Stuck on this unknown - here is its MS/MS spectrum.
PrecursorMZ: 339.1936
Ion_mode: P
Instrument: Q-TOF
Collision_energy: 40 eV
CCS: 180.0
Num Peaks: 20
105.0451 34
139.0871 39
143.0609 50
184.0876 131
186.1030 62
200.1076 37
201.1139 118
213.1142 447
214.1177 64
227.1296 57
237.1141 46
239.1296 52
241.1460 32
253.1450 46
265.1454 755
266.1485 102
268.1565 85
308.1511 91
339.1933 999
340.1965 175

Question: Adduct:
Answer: [M+H]+
Question: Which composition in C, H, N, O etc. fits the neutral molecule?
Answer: C18H22N6O
Question: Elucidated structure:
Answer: Cc1nc(-c2ccncc2)nc(N2CCC3C(C2)NC(=O)N3C)c1C
